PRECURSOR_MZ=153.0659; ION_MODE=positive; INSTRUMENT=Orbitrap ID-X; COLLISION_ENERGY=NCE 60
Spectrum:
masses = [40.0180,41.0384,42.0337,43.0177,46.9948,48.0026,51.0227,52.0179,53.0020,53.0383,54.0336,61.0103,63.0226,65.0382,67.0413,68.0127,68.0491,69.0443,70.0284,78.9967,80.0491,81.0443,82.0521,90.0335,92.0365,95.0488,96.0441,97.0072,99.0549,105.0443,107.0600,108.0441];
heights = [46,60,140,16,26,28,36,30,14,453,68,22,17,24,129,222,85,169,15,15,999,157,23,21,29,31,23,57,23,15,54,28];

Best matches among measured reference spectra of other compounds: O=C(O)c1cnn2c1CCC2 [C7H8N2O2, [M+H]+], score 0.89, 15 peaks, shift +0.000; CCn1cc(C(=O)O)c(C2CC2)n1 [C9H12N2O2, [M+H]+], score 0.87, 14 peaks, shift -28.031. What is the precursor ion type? [M+H]+. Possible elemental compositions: C7H8N2O2 (+0.3 ppm). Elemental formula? C7H8N2O2. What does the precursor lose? CH2O2 (formic acid (or H2O + CO)) to 107.0600. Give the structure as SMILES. O=C(O)c1cn[nH]c1C1CC1.
